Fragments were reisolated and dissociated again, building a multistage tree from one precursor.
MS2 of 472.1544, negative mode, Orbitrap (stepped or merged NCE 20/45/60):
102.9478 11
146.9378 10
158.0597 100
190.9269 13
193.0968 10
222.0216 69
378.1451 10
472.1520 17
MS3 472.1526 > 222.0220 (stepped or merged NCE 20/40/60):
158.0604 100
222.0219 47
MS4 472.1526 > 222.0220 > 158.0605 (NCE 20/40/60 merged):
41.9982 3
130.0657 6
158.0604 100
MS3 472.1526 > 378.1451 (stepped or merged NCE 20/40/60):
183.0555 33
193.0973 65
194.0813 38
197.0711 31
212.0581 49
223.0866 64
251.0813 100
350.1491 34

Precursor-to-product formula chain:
C23H26N3O6S- -(C13H18N2O3)-> C10H8NO3S- -(O2S)-> C10H8NO-
Identify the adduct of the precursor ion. [M-H]-. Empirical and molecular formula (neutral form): C23H27N3O6S. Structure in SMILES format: CCN(CC)C(=O)c1cc(NS(=O)(=O)c2ccc3[nH]c(=O)cc(C)c3c2)c(OC)c(OC)c1.
